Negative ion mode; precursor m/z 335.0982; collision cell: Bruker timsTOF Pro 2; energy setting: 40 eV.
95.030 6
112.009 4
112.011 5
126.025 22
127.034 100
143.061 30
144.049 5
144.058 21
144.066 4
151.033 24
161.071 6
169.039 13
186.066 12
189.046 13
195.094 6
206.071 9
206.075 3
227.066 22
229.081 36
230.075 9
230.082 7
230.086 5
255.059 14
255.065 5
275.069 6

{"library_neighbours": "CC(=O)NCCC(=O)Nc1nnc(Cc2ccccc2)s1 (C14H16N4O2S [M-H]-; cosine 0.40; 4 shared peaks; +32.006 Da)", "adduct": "[M-H]-", "formula": "C15H17FN4O2S", "fragments": "169.039 C10H5N2O-; 161.071 C9H9N2O-; 143.061 C9H7N2-; 127.034 C5H7N2S-; 126.025 C5H6N2S-; 95.030 C6H4F-", "smiles": "Cc1nc(NC(=O)CC(NC(N)=O)c2ccccc2F)sc1C", "name": "3-(carbamoylamino)-N-(4,5-dimethyl-1,3-thiazol-2-yl)-3-(2-fluorophenyl)propanamide"}
